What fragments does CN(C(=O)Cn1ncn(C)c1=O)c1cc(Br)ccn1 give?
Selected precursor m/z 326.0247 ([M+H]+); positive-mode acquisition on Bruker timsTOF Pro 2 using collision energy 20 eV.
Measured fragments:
strong (>30%): 112.0513 [C4H6N3O+] 226.9821 [C8H8BrN2O+]
medium (5-30%): 140.0462 [C5H6N3O2+] 186.9873 [C6H8BrN2+] 326.0251 [C11H13BrN5O2+]
weak (<5%): 198.9867 [C7H8BrN2+] 267.9723
